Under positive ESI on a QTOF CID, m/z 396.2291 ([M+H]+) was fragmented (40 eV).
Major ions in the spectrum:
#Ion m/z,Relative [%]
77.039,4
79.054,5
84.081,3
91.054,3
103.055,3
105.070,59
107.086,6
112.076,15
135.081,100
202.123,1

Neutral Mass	395.2209
Precursor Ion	C23H30N3O3+
Fragments	135.081 C9H11O+, 112.076 C6H10NO+, 107.086 C8H11+, 105.070 C8H9+, 103.055 C8H7+, 91.054 C7H7+, 79.054 C6H7+, 77.039 C6H5+
Diagnostic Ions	91.054 = benzyl/tropylium, 84.081 = tetrahydropyridinium (piperidine type), 77.039 = phenyl
Formula	C23H29N3O3
Rdbe	11
Groups	amide, methoxy, urea, benzene ring, piperidine
Smiles	c1c(C)ccc(CNC(=O)N2CCC(C(=O)NCc3ccccc3)CC2)c1OC
